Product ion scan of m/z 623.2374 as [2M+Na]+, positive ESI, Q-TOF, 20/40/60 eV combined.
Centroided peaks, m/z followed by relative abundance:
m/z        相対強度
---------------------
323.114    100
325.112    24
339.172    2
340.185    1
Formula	C14H21ClN2O3
